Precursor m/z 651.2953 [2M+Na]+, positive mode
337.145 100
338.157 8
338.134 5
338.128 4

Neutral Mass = 314.1543
Formula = C17H19FN4O
Precursor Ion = C34H38F2N8NaO2+
Instrument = Bruker timsTOF Pro 2
Collision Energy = stepped 20/40 eV
Ccs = 240.3
